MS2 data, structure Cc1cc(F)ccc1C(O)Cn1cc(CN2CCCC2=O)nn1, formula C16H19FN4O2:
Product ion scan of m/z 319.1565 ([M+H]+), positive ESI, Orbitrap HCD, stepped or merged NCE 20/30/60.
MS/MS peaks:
86.0599 62
98.0600 41
111.0603 43
139.0554 36
167.0928 65
188.0871 100
301.1461 37
319.1565 44
